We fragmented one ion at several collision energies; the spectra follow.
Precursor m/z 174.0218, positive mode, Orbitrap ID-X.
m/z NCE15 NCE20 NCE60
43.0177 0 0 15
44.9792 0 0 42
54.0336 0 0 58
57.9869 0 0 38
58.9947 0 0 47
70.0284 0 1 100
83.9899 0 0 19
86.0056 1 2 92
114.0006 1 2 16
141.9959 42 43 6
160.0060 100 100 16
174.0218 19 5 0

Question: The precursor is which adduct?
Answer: [M+H]+
Question: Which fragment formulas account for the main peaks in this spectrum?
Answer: 160.0060 C5H6NO3S+; 141.9959 C5H4NO2S+; 114.0006 C4H4NOS+; 86.0056 C3H4NS+; 83.9899 C3H2NS+; 43.0177 C2H3O+
Question: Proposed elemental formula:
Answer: C6H7NO3S
Question: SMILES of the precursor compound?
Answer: COCc1ncc(C(=O)O)s1
